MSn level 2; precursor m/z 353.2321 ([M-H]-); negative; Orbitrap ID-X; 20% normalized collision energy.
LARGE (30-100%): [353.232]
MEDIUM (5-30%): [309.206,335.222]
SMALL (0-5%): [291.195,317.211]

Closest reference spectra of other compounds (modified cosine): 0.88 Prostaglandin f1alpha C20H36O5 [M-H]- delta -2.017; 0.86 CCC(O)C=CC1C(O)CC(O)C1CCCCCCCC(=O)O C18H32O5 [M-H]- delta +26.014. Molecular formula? C20H34O5. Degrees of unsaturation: 4. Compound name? (Z)-7-[(1R,3R,5S)-3,5-dihydroxy-2-[(E,3S)-3-hydroxyoct-1-enyl]cyclopentyl]hept-5-enoic acid. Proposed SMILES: CCCCCC(O)C=CC1C(O)CC(O)C1CC=CCCCC(=O)O. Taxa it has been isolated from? Larix sibirica, Homo sapiens, Allium sativum, among others.
